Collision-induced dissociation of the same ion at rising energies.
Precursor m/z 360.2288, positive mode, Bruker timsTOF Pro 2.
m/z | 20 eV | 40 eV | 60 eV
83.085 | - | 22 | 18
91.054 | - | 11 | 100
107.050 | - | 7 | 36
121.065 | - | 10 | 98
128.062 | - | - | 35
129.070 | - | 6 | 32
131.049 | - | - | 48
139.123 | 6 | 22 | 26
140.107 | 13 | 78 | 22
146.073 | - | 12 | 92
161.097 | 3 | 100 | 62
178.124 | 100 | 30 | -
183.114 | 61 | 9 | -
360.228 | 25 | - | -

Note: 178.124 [C11H16NO+] is the top peak at low CE, replaced by 91.054 [C7H7+] once the energy is high.
{"adduct": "[M+H]+", "formula": "C20H29N3O3", "smiles": "CNC(=O)C1CCC(NC(=O)N2CCC(c3ccc(OC)cc3)C2)CC1"}
